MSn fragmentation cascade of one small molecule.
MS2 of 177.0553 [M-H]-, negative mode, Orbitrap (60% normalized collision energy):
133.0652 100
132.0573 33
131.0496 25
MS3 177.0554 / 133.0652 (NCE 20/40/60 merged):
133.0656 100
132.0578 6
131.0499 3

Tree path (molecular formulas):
C10H9O3-, minus CO2 gives C9H9O-
{"formula": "C10H10O3", "smiles": "Cc1cccc2c1OC(C(=O)O)C2"}
